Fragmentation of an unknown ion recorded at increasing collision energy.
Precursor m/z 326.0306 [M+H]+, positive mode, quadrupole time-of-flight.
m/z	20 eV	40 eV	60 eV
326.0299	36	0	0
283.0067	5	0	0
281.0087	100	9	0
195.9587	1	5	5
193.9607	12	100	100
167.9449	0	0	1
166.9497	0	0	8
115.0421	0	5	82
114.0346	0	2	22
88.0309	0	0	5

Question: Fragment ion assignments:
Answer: 281.0087 C12H11BrFN2+; 115.0421 C8H5N+; 114.0346 C5H5FNO+
Question: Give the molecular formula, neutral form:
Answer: C13H13BrFN3O
Question: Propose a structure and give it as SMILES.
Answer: N#Cc1ccc(CN2CC(F)CC2C(N)=O)c(Br)c1
